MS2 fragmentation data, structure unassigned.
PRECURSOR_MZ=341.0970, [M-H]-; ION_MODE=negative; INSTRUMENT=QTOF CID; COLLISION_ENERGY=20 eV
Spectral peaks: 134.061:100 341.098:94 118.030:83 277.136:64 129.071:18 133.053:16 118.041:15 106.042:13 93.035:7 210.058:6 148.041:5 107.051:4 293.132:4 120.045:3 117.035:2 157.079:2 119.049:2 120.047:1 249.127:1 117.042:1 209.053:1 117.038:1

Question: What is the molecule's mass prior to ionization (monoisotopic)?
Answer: 342.1038
Question: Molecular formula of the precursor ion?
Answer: C18H17N2O3S-
Question: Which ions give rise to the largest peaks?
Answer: 134.061 C8H8NO-, 133.053 C8H7NO-, 129.071 C10H9-, 118.030 C7H4NO-
Question: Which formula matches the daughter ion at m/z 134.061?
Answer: C8H8NO-
Question: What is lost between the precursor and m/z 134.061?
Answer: C10H9NO2S
Question: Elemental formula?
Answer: C18H18N2O3S
Question: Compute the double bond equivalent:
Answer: 11
Question: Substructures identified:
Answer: sulfonamide, benzene ring
Question: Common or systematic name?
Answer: 1-(1,2-benzoxazol-3-yl)-N-(2-methyl-2,3-dihydro-1H-inden-1-yl)methanesulfonamide
Question: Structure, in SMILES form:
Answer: CC1Cc2ccccc2C1NS(=O)(=O)Cc1noc2ccccc12
